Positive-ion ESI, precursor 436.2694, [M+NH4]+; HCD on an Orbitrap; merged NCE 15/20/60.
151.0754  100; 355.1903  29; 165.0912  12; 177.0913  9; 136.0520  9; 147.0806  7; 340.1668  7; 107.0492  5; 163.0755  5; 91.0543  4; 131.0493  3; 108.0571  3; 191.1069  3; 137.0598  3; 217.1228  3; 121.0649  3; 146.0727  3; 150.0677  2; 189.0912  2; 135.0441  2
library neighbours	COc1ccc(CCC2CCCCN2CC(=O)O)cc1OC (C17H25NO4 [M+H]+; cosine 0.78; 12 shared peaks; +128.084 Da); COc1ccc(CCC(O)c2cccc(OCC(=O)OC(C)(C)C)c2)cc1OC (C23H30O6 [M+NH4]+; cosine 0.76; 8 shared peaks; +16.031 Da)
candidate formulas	C24H34O6 (+0.1 ppm), C14H32F2N6O6 (+1.0 ppm), C20H38F4S2 (+1.1 ppm), C18H35F4N2O2P (-4.0 ppm), C13H36ClN8O3P (+4.6 ppm); 42 CHNOPSFCl formulas within 5 ppm
formula	C24H34O6
diagnostic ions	107.0492 = hydroxybenzyl; 91.0543 = benzyl/tropylium
class	Lignans, neolignans and related compounds > Dibenzylbutane lignans
name	Phyllanthin
smiles	COc1ccc(CC(COC)C(COC)Cc2ccc(OC)c(OC)c2)cc1OC
main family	Phyllanthaceae
